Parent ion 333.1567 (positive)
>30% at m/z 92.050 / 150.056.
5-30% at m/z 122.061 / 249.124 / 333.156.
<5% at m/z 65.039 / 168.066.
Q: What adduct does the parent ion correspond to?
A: [M+H]+
Q: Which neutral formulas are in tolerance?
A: C16H26ClFN2S (+1.5 ppm), C16H20N4O4 (+2.9 ppm), C14H28ClF2O2P (+3.2 ppm), C14H22F2N4OS (+3.6 ppm), C15H24O8 (+6.9 ppm); 47 CHNOPSFCl formulas within 10 ppm
Q: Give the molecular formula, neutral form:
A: C16H20N4O4
Q: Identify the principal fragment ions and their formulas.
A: 249.124 C13H17N2O3+; 150.056 C8H8NO2+; 122.061 C7H8NO+; 92.050 C6H6N+; 65.039 C5H5+
Q: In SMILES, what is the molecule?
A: COc1cc(C)cnc1C(=O)N1CC(OC)CC1c1nc(C)no1
Q: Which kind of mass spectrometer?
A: Bruker timsTOF Pro 2
Q: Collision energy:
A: 20/40/60 eV combined
Q: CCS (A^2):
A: 173.5
